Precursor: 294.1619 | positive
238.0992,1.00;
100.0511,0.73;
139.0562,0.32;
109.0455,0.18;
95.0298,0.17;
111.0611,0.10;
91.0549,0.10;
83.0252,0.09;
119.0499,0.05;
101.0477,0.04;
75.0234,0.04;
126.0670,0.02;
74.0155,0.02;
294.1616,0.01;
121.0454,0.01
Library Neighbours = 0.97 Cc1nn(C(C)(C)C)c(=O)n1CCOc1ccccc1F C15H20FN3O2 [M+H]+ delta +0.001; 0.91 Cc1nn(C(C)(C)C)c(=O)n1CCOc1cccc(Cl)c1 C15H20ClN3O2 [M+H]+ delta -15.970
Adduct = [M+H]+
Neutral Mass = 293.1540
Formula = C15H20FN3O2
Neutral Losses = C4H8 (butene) to 238.0992
Diagnostic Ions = 109.0455 = fluorobenzyl
Smiles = CC(C)(C)n1nc(C)n(CCOc2ccc(F)cc2)c1=O
Instrument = Bruker timsTOF Pro 2
Collision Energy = 20/40/60 eV combined
Ccs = 168.0
